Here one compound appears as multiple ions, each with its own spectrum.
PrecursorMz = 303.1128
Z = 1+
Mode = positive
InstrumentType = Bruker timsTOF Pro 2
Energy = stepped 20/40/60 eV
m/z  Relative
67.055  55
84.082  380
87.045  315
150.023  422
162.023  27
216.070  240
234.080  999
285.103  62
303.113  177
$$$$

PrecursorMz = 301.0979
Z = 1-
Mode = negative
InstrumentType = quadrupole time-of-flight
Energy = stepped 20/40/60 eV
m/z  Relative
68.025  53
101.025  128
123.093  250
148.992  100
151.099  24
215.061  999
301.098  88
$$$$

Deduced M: 302.1055 from 303.1128 as [M+H]+; 302.1052 from 301.0979 as [M-H]-.
Anyone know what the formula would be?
C11H18N4O4S
Fragment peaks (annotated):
from the [M-H]- precursor, 215.061 C7H11N4O2S-, 148.992 C4H5O4S-, 123.093 C7H11N2-, 68.025 C2H2N3-
Any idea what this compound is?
4-{[3-(1H-1,2,3-triazol-1-yl)piperidin-1-yl]sulfonyl}butanoic acid
Can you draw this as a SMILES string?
c1cnnn1C1CCCN(S(=O)(=O)CCCC(=O)O)C1
